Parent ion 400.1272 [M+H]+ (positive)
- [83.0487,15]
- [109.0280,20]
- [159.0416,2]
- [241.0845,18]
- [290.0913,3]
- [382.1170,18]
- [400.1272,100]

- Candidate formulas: C17H22ClN3O6 (+0.5 ppm), C21H16F3N3O2 (+1.2 ppm), C20H27Cl2NOS (+2.2 ppm), C26H19ClFN (+2.3 ppm), C15H27ClFN3O2S2 (-4.5 ppm); 77 CHNOPSFCl formulas within 5 ppm
- What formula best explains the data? C21H16F3N3O2
- What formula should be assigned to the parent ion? C21H17F3N3O2+
- Fragment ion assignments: 382.1170 C21H15F3N3O+, 109.0280 C6H5O2+, 83.0487 C5H7O+
- Parent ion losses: H2O (water) to 382.1170
- Annotation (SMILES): c1(C)occc1C(=O)Nc1nn(Cc2ccc(C(F)(F)F)cc2)c2ccccc12
- Identify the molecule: NP-G2-044
- Instrument: Orbitrap ID-X
- Collision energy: NCE 20%
